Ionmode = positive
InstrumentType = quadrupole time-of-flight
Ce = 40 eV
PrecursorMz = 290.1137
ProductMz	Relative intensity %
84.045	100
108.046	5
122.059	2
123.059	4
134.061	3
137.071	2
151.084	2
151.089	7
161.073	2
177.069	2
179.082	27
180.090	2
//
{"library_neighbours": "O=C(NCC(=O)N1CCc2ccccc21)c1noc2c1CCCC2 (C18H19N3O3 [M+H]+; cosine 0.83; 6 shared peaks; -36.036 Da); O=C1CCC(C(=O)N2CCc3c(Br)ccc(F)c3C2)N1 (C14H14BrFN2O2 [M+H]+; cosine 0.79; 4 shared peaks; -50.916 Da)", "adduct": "[M+H]+", "candidate_formulas": "C14H15N3O4 (+0.6 ppm), C7H21ClN5O3P (-2.2 ppm), C12H20NO5P (-5.1 ppm); 32 CHNOPSFCl formulas within 10 ppm", "formula": "C14H15N3O4", "groups": "amide, lactam, benzene ring", "smiles": "CC1Oc2ccc(NC(=O)C3CCC(=O)N3)cc2NC1=O", "name": "N-(2-methyl-3-oxo-3,4-dihydro-2H-1,4-benzoxazin-6-yl)-5-oxopyrrolidine-2-carboxamide"}
